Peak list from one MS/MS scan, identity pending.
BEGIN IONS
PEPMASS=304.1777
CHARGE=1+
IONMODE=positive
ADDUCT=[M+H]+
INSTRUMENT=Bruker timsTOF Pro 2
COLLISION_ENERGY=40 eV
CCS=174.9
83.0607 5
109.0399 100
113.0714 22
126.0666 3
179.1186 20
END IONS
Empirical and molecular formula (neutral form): C15H21N5O2. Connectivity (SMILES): CCc1nnc(CC2CCC(NC(=O)c3ccnn3C)C2)o1.
